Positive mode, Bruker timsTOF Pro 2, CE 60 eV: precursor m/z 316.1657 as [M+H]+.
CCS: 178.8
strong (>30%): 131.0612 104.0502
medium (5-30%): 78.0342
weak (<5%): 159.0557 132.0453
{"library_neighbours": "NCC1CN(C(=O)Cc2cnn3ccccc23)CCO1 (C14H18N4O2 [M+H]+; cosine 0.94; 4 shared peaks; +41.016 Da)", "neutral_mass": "315.1583", "formula": "C17H21N3O3", "precursor_ion": "C17H22N3O3+", "fragments": "131.0612 C8H7N2+; 78.0342 C5H4N+", "smiles": "C1CN(C(=O)Cc2cnn3ccccc23)CC(C2CCCO2)O1"}
